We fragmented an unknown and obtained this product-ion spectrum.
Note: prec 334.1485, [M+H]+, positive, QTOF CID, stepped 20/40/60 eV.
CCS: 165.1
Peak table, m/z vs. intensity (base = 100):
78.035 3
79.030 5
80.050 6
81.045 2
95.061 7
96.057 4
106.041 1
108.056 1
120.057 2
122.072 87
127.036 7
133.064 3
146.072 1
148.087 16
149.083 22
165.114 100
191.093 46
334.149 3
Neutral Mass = 333.1401
Precursor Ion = C16H18F2N5O+
Fragments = 191.093 C9H11N4O+, 148.087 C8H10N3+, 127.036 C7H5F2+
Formula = C16H17F2N5O
Rdbe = 10
Smiles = O=C(NCc1cc(F)ccc1F)N1CCN(c2ncccn2)CC1
Name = N-[(2,5-difluorophenyl)methyl]-4-(pyrimidin-2-yl)piperazine-1-carboxamide
